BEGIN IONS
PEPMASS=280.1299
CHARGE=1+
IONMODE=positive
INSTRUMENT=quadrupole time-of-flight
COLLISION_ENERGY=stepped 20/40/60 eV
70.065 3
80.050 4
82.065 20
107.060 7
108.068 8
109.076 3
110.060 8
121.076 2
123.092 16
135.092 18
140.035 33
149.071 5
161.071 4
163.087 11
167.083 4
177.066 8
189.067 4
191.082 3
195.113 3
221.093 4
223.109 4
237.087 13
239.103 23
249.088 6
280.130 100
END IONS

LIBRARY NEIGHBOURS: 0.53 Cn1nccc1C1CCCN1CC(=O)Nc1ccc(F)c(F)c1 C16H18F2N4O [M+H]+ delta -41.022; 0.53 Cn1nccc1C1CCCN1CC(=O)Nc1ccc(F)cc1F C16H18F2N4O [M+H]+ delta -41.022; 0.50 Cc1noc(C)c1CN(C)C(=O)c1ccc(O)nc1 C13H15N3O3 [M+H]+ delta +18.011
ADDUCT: [M+H-CH3OH]+
NEUTRAL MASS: 311.1481
FORMULA: C14H21N3O5
NAME: 2-(methoxymethyl)-1-[5-(methoxymethyl)-1,2-oxazole-3-carbonyl]-N-methylpyrrolidine-2-carboxamide
SMILES: O=C(c1cc(COC)on1)N1CCCC1(COC)C(=O)NC
